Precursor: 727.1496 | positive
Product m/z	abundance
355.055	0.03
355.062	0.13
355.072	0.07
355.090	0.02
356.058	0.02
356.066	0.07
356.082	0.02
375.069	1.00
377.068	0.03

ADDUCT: [2M+Na]+
FORMULA: C15H14F2N4O2S
INSTRUMENT: Bruker timsTOF Pro 2
COLLISION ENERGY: 40 eV
CCS: 248.9
